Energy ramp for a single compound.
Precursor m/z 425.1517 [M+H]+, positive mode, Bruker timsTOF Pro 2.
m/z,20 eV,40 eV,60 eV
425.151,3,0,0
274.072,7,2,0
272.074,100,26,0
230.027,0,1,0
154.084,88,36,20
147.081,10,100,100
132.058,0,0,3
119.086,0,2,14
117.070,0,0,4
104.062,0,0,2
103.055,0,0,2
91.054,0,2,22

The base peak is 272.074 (C15H14NO2S+) when the collision energy is low and 147.081 (C10H11O+) when it is high.
Fragments: 272.074 C15H14NO2S+; 154.084 C6H11F3N+; 147.081 C10H11O+; 119.086 C9H11+; 91.054 C7H7+
Formula: C21H23F3N2O2S
Smiles: CC(C)c1ccc(C(=O)Nc2sccc2C(=O)N2CCCC(C(F)(F)F)C2)cc1
Name: 4-(propan-2-yl)-N-{3-[3-(trifluoromethyl)piperidine-1-carbonyl]thiophen-2-yl}benzamide
